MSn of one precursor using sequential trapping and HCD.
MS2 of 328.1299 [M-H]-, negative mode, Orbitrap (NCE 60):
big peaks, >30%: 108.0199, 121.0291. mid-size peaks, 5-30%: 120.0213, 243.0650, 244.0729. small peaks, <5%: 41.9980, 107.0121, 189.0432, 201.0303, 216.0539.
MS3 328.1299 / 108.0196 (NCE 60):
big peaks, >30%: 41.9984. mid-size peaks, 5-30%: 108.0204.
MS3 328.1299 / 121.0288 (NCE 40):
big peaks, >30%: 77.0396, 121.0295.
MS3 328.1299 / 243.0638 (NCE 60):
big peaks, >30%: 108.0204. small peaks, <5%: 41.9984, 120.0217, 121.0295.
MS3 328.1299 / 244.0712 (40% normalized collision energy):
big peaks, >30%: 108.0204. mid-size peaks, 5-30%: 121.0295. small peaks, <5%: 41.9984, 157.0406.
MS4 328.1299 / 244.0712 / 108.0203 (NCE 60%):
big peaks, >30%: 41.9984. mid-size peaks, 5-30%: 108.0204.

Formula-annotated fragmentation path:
C17H18N3O4-, minus C13H16O3 gives C4H2N3O-
C17H18N3O4-, minus C10H13N3O2 gives C7H5O2-
C17H18N3O4-, minus C5H9O gives C12H9N3O3-
C17H18N3O4-, minus C5H8O gives C12H10N3O3-, minus C8H8O2 gives C4H2N3O-
{"formula": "C17H19N3O4", "smiles": "COC(=O)c1ccc(C(=O)Nc2cnn(C3CCOCC3)c2)cc1"}
